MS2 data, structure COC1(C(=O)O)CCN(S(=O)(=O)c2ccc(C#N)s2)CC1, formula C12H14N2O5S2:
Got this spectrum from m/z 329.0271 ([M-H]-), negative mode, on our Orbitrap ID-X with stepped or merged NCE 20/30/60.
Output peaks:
107.9909 100
329.0268 87
285.0368 49
56.9800 35
64.9698 28
121.9939 26
171.9527 22
186.9634 11
221.0748 9
63.9620 8
189.0486 8
77.9650 7
